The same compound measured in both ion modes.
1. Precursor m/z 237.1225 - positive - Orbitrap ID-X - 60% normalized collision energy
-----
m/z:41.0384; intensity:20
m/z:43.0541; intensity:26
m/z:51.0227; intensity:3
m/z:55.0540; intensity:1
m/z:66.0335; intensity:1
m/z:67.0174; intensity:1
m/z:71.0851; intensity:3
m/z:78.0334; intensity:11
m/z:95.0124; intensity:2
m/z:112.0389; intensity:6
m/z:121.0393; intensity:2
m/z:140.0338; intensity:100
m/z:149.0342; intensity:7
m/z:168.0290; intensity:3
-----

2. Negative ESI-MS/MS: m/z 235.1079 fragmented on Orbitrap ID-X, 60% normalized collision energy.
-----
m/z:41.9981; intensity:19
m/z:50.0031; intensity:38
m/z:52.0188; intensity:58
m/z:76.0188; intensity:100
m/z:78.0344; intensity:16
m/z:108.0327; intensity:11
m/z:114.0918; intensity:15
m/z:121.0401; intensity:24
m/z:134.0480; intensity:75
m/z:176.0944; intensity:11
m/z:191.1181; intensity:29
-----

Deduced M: 236.1152 from 237.1225 as [M+H]+; 236.1152 from 235.1079 as [M-H]-.
Formula	C12H16N2O3
Fragments	from the [M+H]+ precursor, 149.0342 C7H5N2O2+, 78.0334 C5H4N+, 71.0851 C5H11+, 43.0541 C3H7+, 41.0384 C3H5+
Name	6-[(2,2-dimethylpropyl)carbamoyl]pyridine-3-carboxylic acid
Smiles	CC(C)(C)CNC(=O)c1ccc(C(=O)O)cn1
